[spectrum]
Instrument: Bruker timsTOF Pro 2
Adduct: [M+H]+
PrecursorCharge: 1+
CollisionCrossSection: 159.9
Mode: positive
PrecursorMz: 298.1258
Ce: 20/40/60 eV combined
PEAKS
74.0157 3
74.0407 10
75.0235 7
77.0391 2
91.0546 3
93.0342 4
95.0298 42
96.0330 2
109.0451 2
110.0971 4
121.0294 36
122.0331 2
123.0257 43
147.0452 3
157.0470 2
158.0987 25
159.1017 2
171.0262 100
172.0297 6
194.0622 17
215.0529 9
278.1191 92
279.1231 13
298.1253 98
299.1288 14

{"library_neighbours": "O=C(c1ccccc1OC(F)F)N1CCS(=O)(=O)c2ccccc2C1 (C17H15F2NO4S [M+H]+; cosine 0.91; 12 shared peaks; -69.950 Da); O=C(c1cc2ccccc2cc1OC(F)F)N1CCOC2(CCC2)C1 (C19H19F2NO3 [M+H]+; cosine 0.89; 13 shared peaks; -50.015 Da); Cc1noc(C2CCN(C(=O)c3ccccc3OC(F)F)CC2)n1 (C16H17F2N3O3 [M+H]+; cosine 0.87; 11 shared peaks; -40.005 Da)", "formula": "C15H17F2NO3", "precursor_ion": "C15H18F2NO3+", "fragments": "278.1191 C15H17FNO3+; 215.0529 C10H9F2O3+; 171.0262 C8H5F2O2+", "neutral_losses": "FH (hydrogen fluoride) to 278.1191", "groups": "amide, benzene ring, morpholine", "smiles": "O=C(c1ccccc1OC(F)F)N1CCOC2(CCC2)C1"}
